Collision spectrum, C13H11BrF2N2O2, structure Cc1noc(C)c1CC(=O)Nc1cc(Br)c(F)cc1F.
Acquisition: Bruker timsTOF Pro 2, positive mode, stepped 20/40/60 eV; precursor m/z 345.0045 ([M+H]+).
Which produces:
68.050 3
69.034 6
70.065 8
82.065 2
96.044 4
110.060 25
112.076 9
127.023 16
178.931 23
179.055 2
205.941 35
231.958 4
233.937 5
345.005 100
